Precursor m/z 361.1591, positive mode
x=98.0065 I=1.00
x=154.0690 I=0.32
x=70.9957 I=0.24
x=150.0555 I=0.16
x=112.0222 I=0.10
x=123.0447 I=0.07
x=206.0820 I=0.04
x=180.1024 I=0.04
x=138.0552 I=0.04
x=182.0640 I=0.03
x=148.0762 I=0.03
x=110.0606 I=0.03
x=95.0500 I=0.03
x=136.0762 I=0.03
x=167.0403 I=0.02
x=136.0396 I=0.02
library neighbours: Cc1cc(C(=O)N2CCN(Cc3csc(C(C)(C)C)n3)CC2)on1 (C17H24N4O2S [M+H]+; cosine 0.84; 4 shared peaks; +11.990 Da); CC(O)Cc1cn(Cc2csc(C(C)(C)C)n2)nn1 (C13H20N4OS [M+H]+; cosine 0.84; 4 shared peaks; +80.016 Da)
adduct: [M+H]+
formula: C19H24N2O3S
precursor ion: C19H25N2O3S+
groups: amide, methoxy, benzene ring, thiazole
smiles: C1C(C)Oc2ccc(OC)cc2N1C(=O)Cc1csc(C(C)(C)C)n1
instrument: Bruker timsTOF Pro 2
collision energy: 60 eV
ccs: 191.6
